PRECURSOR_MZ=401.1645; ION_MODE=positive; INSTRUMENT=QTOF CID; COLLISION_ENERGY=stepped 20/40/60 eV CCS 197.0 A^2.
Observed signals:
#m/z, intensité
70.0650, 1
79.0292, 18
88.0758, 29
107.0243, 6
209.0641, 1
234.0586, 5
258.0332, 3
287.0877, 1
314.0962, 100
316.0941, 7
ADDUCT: [M+H]+
FORMULA: C20H24N4O3S
GROUPS: amide; morpholine; thiophene
SMILES: n1ccncc1C(=O)Nc1sc2c(c1C(=O)N1CCOCC1)CCC(C)(C)C2
